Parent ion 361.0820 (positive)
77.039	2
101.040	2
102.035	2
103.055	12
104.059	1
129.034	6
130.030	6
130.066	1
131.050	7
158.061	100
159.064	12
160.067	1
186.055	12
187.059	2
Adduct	[M+H]+
Candidate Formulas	C18H14F2N2O2S (+0.9 ppm), C23H17ClS (+2.2 ppm), C19H15F2O3P (+5.7 ppm); 143 CHNOPSFCl formulas within 10 ppm
Formula	C18H14F2N2O2S
Groups	amide; lactam; thioether; benzene ring
Smiles	C=C1c2ccccc2C(=O)N1CC(=O)Nc1ccc(SC(F)F)cc1
Instrument	Bruker timsTOF Pro 2
Collision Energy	stepped 20/40/60 eV
Ccs	178.5
